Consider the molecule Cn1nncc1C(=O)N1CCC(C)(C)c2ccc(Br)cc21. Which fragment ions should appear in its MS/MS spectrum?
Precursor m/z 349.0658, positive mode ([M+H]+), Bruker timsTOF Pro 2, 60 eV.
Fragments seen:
strong (>30%): 159.068 [C8H7N4+] 145.089 144.081 130.065
medium (5-30%): 250.994 [C9H8BrN4+] 237.987 [C10H9BrNO+] 222.999 [C10H10BrN+] 221.992 [C10H9BrN+] 219.976 [C10H7BrN+] 209.955 [C8H5BrNO+] 207.976 [C9H7BrN+] 159.105 [C11H13N+] 158.097 [C11H12N+] 145.052 141.058 117.058
weak (<5%): 224.007 [C10H11BrN+]
Ion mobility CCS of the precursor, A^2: 170.9
